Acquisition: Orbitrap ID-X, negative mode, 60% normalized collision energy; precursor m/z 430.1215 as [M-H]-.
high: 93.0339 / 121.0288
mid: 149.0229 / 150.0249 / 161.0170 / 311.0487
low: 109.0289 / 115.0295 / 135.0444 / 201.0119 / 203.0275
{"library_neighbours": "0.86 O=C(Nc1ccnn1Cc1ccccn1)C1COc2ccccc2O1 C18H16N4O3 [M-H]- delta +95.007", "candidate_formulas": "C18H23ClF5NO3 (+0.3 ppm), C19H21F4N3O2S (-0.7 ppm), C24H21N3O3S (-3.7 ppm), C13H26N3O11P (-4.0 ppm), C24H18F5NO (-4.8 ppm); 112 CHNOPSFCl formulas within 5 ppm", "formula": "C24H21N3O3S", "smiles": "N#Cc1c(NC(=O)C2COc3ccccc3O2)sc2c1CCN(Cc1ccccc1)C2"}
